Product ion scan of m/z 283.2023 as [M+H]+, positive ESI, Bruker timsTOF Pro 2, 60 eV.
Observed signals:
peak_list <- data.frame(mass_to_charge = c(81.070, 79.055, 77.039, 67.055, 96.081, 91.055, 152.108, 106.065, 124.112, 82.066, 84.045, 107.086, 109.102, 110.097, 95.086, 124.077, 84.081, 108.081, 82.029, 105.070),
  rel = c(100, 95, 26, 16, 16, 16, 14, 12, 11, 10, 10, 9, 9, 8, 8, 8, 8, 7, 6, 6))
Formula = C15H26N2O3
Smiles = CC(C)C(CNC(=O)N1CCC(C2CC2)CC1)C(=O)O
